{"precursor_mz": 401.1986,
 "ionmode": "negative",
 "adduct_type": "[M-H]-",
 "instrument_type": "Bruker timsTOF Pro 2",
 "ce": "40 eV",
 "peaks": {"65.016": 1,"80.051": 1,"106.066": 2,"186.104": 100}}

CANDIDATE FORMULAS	C24H26N4O2 (+0.7 ppm), C18H32Cl2N6 (-1.7 ppm), C14H27FN10OS (-3.8 ppm); 91 CHNOPSFCl formulas within 10 ppm
FORMULA	C24H26N4O2
SMILES	O=C(Nc1cc(C)nn1-c1ccc(C)cc1)C(=O)NC(c1ccccc1)C1CCC1
